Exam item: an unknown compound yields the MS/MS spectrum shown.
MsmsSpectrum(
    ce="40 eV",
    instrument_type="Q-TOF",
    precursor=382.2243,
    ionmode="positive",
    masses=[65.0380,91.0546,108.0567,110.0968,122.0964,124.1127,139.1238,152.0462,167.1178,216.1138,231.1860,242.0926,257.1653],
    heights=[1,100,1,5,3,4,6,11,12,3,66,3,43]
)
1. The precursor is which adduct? [M+H]+
2. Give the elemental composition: C21H27N5O2
3. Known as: 8-benzyl-N-(2-methoxypyrimidin-4-yl)-2,8-diazaspiro[4.5]decane-2-carboxamide
4. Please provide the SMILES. COc1nccc(NC(=O)N2CCC3(CCN(Cc4ccccc4)CC3)C2)n1
